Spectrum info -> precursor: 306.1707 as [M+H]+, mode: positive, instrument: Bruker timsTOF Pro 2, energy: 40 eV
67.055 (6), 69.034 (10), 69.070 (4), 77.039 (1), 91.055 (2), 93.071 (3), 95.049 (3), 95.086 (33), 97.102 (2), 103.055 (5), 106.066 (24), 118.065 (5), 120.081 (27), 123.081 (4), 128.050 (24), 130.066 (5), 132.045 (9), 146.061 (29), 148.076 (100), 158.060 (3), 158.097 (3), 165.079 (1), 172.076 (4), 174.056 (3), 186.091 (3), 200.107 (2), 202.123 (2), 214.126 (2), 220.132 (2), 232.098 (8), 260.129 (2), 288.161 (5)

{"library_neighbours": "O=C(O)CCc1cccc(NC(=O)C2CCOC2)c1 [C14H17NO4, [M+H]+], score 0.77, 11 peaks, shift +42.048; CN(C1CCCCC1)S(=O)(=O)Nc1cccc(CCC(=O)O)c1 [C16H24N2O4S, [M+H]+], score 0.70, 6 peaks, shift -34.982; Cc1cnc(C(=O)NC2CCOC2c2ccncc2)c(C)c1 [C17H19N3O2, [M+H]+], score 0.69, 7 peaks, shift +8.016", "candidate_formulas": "C18H19N5 (-2.0 ppm), C17H23NO4 (+2.3 ppm), C10H20FN7O3 (+7.4 ppm); 18 CHNOPSFCl formulas within 10 ppm", "formula": "C17H23NO4", "smiles": "CC(C)C1OCCC1C(=O)Nc1cccc(CCC(=O)O)c1"}
